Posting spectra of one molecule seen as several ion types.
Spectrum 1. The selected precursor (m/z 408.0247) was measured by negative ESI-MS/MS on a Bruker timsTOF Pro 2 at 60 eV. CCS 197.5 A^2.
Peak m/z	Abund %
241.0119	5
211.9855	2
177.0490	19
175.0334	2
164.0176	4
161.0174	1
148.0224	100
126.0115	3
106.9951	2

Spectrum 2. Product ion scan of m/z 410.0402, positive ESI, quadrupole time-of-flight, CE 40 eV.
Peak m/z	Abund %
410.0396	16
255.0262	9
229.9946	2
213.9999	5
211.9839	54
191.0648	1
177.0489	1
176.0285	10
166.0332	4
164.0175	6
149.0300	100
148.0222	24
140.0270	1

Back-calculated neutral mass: 409.0320 from 408.0247 as [M-H]-; 409.0329 from 410.0402 as [M+H]+.
FORMULA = C17H16ClN3O3S2
FRAGMENTS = from the [M-H]- precursor, 148.0224 C8H6NS-
SMILES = Cc1nc2ccc(S(=O)(=O)N(C)CC(=O)Nc3cccc(Cl)c3)cc2s1
NAME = N-(3-chlorophenyl)-2-(N-methyl-2-methyl-1,3-benzothiazole-6-sulfonamido)acetamide
